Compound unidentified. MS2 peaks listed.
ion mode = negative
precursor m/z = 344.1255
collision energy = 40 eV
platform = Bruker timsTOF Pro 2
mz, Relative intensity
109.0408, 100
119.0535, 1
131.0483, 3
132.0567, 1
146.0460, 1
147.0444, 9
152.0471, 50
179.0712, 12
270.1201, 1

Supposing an [M-H]- ion, M works out to 344.1255 + 1.0073 = 345.1328 Da.
65 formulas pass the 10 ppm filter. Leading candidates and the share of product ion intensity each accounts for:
C8H21F2N9S2 -0.5 ppm, 99%
C17H19N3O5 +0.9 ppm, 99%
C10H19N9O3S -1.1 ppm, 100%
C15H21F2N3O2S +1.5 ppm, 100%
Tied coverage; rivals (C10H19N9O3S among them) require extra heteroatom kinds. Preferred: C17H19N3O5, +0.9 ppm, RDBE 10.
Reading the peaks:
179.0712 C10H11O3-, loss of C7H7N3O2
152.0471 C6H6N3O2-, loss of C11H12O3
147.0444 C9H7O2-, loss of C8H11N3O3
109.0408 C5H5N2O-, loss of C12H13NO4
Explained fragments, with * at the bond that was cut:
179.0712 *C(Cc1ccccc1OC)C(=O)O
152.0471 *NC(=O)c1ccc(=O)n(C)n1
147.0444 *c1ccccc1CC(*)C(=O)O
109.0408 *c1ccc(=O)n(C)n1
Formula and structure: C17H19N3O5; COc1ccccc1CC(CNC(=O)c1ccc(=O)n(C)n1)C(=O)O
